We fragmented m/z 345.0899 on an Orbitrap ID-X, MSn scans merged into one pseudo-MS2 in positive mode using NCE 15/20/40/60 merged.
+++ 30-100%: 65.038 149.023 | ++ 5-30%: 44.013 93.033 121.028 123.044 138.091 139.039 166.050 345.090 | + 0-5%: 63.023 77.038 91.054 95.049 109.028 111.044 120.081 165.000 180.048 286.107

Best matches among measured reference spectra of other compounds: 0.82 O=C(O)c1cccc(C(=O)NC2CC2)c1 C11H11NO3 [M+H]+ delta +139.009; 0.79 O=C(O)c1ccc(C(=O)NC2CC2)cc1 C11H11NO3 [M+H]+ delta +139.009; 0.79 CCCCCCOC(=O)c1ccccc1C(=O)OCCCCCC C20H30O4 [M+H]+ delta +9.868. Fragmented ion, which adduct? [M+H]+. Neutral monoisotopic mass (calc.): 344.0831. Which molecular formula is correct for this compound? C17H16N2O4S. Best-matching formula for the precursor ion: C17H17N2O4S+. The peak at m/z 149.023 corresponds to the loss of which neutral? C9H12N2OS. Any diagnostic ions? 77.038 = phenyl. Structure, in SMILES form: Cc1cc(C)c(O)c(NC(=S)NC(=O)c2ccc3c(c2)OCO3)c1.
